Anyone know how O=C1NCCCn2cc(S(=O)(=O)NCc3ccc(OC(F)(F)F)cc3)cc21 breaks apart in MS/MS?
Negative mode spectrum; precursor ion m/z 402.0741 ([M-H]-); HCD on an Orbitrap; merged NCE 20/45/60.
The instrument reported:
[41.9981, 12][CNO-] [64.9698, 14][HO2S-] [66.0344, 10][C4H4N-] [84.9902, 16][CF3O-] [121.0404, 7][C6H5N2O-] [149.0715, 100][C8H9N2O-] [213.0334, 67][C8H9N2O3S-] [402.0742, 92][C16H15F3N3O4S-]
